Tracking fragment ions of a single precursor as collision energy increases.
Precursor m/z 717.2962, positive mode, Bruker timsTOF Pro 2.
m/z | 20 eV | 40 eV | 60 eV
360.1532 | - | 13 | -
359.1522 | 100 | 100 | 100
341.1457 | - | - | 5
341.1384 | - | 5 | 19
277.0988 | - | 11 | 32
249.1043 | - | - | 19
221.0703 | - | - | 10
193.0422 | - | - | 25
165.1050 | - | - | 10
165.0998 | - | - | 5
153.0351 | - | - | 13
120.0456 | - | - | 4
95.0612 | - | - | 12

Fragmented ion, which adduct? [2M+H]+. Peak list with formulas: 277.0988 C14H14FN2O3+. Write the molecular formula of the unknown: C18H19FN4O3. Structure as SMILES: n1cc(C2OCCCC2c2nnc(-c3ccc(OC)cc3F)o2)cn1C. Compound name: 2-(2-fluoro-4-methoxyphenyl)-5-[(2R,3R)-2-(1-methyl-1H-pyrazol-4-yl)oxan-3-yl]-1,3,4-oxadiazole.
